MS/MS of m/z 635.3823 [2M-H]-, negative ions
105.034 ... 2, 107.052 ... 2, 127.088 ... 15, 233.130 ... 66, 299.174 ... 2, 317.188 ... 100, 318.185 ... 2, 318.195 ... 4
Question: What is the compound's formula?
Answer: C18H26N2O3
Question: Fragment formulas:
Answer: 317.188 C18H25N2O3-, 233.130 C13H17N2O2-, 127.088 C6H11N2O-
Question: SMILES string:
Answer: CC(O)(CC(=O)N1CCN(Cc2ccc(O)cc2)CC1)C1CC1
Question: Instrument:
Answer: Bruker timsTOF Pro 2
Question: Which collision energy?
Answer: 20/40/60 eV combined
